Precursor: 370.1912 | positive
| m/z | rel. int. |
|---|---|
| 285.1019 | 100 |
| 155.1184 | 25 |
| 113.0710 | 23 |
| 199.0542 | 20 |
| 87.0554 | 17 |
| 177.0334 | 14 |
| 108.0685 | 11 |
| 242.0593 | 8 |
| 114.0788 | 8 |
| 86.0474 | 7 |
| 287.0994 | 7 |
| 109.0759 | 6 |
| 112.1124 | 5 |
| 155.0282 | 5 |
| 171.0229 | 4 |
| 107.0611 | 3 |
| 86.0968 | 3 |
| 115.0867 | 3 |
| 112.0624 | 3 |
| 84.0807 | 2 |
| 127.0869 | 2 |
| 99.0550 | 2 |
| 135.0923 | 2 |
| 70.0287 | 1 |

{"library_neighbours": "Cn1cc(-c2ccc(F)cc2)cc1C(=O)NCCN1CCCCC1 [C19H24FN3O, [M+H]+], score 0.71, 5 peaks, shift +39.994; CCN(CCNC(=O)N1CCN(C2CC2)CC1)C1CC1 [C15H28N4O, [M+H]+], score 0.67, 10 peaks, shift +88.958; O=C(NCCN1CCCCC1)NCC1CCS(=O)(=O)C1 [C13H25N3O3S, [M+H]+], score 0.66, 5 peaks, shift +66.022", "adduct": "[M+H]+", "formula": "C16H27N5O3S", "smiles": "C1CN(C(=O)NCCN(CC)C2CC2)C(c2cnn(C)c2)CS1(=O)=O", "instrument": "Bruker timsTOF Pro 2", "collision_energy": "40 eV", "ccs": "187.1"}
